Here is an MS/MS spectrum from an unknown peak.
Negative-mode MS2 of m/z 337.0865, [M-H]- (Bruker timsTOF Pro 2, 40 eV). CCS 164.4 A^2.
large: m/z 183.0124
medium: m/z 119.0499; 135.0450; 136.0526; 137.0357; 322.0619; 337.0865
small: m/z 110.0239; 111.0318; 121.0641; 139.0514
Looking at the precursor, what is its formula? C15H17N2O5S-
Top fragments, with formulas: 183.0124 C8H7O3S-, 137.0357 C6H5N2O2-, 119.0499 C8H7O-
Can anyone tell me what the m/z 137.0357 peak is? C6H5N2O2-
Which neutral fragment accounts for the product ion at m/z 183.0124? C7H10N2O2
Q: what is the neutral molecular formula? C15H18N2O5S
Functional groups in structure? imide, methoxy, sulfonamide, benzene ring, pyrrolidine
Best-matching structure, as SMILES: COc1c(C)cc(S(=O)(=O)N2CC3C(=O)NC(=O)C3C2)cc1C
